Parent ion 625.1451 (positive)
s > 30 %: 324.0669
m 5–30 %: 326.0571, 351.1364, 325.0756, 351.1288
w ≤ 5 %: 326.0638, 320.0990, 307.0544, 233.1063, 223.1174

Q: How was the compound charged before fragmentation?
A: [2M+Na]+
Q: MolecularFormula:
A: C16H15NO3S
Q: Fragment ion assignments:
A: 324.0669 C16H15NNaO3S+
Q: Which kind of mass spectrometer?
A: Bruker timsTOF Pro 2
Q: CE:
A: 40 eV
Q: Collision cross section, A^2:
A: 247.7
